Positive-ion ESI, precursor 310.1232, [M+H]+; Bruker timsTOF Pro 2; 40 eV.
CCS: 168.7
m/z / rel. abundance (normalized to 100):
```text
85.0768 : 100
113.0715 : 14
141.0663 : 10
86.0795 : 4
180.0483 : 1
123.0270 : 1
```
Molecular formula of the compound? C14H19N3O3S
Can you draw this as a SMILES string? O=C1CNCCN1CC(=O)N1CCOC(c2cccs2)C1
